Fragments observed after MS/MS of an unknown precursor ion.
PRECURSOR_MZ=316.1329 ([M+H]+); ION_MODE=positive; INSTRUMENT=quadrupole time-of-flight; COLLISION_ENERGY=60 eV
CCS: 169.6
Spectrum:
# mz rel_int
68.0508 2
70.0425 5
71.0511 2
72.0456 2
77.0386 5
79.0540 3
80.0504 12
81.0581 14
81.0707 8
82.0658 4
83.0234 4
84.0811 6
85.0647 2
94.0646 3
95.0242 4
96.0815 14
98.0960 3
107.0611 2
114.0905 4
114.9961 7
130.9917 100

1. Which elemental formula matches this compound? C13H21N3O4S
2. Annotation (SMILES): c1c(S(=O)(=O)N2CC(C)C(CO)C2)cnn1C1CCOC1
